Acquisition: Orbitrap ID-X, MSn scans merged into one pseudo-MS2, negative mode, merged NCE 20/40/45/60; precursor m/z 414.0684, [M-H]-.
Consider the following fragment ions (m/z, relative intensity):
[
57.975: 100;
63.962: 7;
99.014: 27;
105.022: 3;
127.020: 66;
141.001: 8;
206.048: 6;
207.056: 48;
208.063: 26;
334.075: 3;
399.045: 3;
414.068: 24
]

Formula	C18H17N5O3S2
Smiles	CCc1nnc2sc(-c3ccc(OC)c(NS(=O)(=O)c4ccccc4)c3)nn12
